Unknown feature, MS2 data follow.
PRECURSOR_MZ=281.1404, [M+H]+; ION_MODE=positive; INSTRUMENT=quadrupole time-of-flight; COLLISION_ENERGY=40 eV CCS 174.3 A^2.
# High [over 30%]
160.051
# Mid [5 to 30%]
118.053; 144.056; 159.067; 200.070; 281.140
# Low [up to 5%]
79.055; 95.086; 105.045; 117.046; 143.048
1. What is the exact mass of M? 280.1324
2. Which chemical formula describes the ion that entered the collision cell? C16H17N4O+
3. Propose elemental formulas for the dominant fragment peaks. 200.070 C10H8N4O+; 159.067 C8H7N4+; 118.053 C7H6N2+
4. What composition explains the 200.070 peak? C10H8N4O+
5. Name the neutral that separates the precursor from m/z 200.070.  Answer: C6H9
6. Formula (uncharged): C16H16N4O
7. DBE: 11
8. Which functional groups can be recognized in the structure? pyridine
9. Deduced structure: c1cc(-c2noc(C3CC34CCCC4)n2)c2cc[nH]c2n1
